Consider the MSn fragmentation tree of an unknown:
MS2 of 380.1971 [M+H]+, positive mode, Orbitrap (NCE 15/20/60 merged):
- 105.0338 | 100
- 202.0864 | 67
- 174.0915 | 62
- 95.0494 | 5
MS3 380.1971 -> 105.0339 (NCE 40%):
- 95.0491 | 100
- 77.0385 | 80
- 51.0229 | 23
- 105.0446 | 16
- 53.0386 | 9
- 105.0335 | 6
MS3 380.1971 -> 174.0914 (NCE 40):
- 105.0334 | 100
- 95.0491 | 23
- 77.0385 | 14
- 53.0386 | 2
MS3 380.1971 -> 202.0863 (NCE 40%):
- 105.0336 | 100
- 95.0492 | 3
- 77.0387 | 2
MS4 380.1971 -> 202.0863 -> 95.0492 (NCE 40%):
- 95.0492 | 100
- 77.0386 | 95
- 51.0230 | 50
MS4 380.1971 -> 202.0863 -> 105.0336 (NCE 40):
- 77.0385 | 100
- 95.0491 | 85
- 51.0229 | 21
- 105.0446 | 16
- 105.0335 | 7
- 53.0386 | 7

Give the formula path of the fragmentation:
C22H26N3O3+ -(C15H21N3O2)-> C7H5O+
C22H26N3O3+ -(C11H14N2O2)-> C11H12NO+
C22H26N3O3+ -(C10H14N2O)-> C12H12NO2+ -(C5H7NO)-> C7H5O+
Write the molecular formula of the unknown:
C22H25N3O3
Canonical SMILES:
CN(C)C(=O)Cc1ccc(NC(=O)C2CCCN2C(=O)c2ccccc2)cc1
